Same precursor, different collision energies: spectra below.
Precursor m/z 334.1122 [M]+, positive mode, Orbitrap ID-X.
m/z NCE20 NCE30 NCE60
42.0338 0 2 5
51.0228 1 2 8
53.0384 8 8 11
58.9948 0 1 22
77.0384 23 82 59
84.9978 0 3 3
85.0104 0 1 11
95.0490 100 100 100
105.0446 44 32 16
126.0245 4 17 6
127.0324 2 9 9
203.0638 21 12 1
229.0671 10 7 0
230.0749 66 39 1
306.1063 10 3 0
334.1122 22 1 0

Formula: C18H16N5S+
Smiles: c1(-c2ccccc2)nn(-c2ccccc2)[n+](-c2nc(C)c(C)s2)n1
Name: Thiazolyl Blue cation
